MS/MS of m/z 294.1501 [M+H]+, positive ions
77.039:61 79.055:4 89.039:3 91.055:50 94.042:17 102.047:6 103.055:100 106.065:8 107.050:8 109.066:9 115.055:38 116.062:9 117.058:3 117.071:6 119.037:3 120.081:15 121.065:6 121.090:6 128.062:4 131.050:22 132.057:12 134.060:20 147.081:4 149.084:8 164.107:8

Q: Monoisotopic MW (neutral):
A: 293.1416
Q: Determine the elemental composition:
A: C19H19NO2
Q: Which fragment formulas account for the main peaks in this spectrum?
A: 103.055 C8H7+; 91.055 C7H7+; 77.039 C6H5+
Q: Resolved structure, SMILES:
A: COc1ccc(C2(NC(=O)C3Cc4ccccc43)CC2)cc1
Q: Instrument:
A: Bruker timsTOF Pro 2
Q: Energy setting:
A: 60 eV
